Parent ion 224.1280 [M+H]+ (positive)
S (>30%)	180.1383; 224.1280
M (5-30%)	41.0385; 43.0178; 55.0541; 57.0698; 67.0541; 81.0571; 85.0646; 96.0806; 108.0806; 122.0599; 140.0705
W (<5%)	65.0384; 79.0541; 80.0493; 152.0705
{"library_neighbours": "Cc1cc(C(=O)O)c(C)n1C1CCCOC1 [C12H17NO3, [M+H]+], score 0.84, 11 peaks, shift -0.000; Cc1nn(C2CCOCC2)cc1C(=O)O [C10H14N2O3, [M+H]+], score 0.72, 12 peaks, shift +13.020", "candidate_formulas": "C10H19F2NS (+0.4 ppm), C12H17NO3 (-0.5 ppm), C7H18ClN5O (+3.3 ppm), C6H18N5O2P (+4.1 ppm)", "formula": "C12H17NO3", "fragments": "180.1383 C11H18NO+; 108.0806 C7H10N+; 96.0806 C6H10N+; 67.0541 C5H7+; 55.0541 C4H7+", "neutral_losses": "CO2 (carbon dioxide) to 180.1383", "groups": "carboxylic acid", "smiles": "Cc1cc(C(=O)O)c(C)n1C1CCOCC1", "instrument": "Orbitrap ID-X", "collision_energy": "stepped or merged NCE 15/20/30/60"}
